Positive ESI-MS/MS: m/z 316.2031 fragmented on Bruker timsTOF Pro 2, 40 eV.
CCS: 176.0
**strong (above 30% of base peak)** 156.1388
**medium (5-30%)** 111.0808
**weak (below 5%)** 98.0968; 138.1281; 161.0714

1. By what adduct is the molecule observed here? [M+H]+
2. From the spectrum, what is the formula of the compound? C18H25N3O2
3. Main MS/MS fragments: 156.1388 C9H18NO+, 111.0808 C7H11O+, 98.0968 C6H12N+
4. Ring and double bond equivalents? 8
5. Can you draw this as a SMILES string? CCC1(CO)CCCN(Cc2nc3ccccc3c(=O)n2C)C1
6. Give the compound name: 2-{[3-ethyl-3-(hydroxymethyl)piperidin-1-yl]methyl}-3-methyl-3,4-dihydroquinazolin-4-one
